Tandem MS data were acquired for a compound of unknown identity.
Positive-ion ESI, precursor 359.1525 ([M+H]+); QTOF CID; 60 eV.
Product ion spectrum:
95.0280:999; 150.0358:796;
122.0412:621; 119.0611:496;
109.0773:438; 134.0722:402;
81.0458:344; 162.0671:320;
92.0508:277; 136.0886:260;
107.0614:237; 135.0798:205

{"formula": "C18H19FN4O3", "smiles": "CCn1nccc1C1OCCC1NC(=O)Cc1noc2ccc(F)cc12"}
